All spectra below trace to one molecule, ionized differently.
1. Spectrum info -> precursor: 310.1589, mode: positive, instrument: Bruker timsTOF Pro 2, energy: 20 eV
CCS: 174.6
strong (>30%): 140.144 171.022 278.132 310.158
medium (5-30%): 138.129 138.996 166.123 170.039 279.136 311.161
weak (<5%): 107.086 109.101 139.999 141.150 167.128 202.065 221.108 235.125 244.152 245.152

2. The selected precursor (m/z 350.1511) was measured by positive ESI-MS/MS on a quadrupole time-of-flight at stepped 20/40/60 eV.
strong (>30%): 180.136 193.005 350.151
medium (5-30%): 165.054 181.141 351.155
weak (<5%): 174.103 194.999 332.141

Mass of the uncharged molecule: 327.1622 from 310.1589 as [M+H-H2O]+, 327.1619 from 350.1511 as [M+Na]+.
1. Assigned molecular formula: C15H25N3O3S
2. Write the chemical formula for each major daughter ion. from the [M+H-H2O]+ precursor, 278.132 C14H20N3OS+, 171.022 C6H7N2O2S+, 166.123 C10H16NO+, 140.144 C9H18N+, 138.996 C5H3N2OS+
3. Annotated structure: COCc1csc(NC(=O)N(C)CC2(O)CCCCCC2)n1
